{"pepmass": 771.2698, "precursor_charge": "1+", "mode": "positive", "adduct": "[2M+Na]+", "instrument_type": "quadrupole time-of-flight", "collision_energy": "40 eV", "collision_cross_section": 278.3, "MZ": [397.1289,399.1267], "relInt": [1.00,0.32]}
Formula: C20H23ClN2O3
